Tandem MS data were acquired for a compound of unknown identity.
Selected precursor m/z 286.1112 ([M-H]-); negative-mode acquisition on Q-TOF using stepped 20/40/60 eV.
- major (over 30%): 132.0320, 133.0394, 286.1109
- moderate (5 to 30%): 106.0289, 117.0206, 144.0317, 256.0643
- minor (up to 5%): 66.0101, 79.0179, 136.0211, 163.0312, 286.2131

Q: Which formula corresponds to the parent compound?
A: C14H14FN5O
Q: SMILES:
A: COc1ccc(C(C)Nc2ncnc3nc[nH]c23)cc1F
